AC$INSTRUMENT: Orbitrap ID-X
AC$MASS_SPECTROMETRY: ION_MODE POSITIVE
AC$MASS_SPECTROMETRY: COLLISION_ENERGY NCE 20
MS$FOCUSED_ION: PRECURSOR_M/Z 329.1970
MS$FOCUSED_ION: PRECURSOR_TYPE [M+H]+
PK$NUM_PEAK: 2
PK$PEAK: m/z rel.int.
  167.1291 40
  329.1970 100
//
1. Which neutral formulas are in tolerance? C14H29FO7 (0.0 ppm), C18H24N4O2 (-0.6 ppm), C15H28ClF3N2 (+1.3 ppm), C13H24F4N4O (+3.3 ppm); 16 CHNOPSFCl formulas within 5 ppm
2. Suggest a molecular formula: C18H24N4O2
3. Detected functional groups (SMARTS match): amide, methoxy, benzene ring, piperidine
4. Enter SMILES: C1CCN(C(=O)CCc2ccc(OC)cc2)CC1c1n[nH]c(C)n1
5. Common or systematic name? 3-(4-METHOXYPHENYL)-1-[3-(5-METHYL-4H-1,2,4-TRIAZOL-3-YL)PIPERIDIN-1-YL]PROPAN-1-ONE
